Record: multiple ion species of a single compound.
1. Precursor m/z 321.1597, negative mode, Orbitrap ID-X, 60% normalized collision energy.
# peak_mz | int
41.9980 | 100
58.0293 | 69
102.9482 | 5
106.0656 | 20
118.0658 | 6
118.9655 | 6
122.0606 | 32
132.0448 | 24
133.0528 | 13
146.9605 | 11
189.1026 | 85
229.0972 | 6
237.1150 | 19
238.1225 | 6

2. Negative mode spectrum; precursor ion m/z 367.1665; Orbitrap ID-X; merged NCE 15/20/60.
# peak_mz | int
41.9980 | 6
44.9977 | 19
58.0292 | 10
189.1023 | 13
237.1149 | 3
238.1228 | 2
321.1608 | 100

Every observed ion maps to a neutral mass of 322.1670 from 321.1597 as [M-H]-; 322.1683 from 367.1665 as [M+HCOO]-.
FORMULA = C20H22N2O2
FRAGMENTS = from the [M+HCOO]- precursor, 321.1608 C20H21N2O2-, 58.0292 C2H4NO-, 41.9980 CNO-
SMILES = O=C(CCc1ccccc1)Nc1ccc(CC(=O)NC2CC2)cc1
